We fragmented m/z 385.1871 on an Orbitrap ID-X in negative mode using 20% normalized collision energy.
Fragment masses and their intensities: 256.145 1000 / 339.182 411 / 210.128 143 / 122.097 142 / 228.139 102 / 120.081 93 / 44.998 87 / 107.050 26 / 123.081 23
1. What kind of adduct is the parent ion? [M+HCOO]-
2. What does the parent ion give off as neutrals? CH2O2 (formic acid from the adduct) to 339.182
3. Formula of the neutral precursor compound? C19H24N4O2
4. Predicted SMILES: O=C(NC1CC1)C(c1ccccc1)n1cc(C2(O)CCCCC2)nn1
